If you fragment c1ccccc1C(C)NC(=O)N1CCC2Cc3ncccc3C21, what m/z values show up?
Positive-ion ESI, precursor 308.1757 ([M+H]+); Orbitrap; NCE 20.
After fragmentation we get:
30-100% at m/z 308.1755 [C19H22N3O+].
5-30% at m/z 144.0807 [C10H10N+].
0-5% at m/z 161.1072 [C10H13N2+].
